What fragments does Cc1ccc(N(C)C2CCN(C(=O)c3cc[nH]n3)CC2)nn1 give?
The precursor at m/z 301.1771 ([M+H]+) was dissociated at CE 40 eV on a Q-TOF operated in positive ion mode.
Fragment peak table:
Mz <- c(84.082, 95.025, 124.052, 124.088, 136.088)
intensity <- c(34, 100, 11, 40, 5)
label <- c("C5H10N+", "C4H3N2O+", "C5H6N3O+", "C6H10N3+", "C7H10N3+")
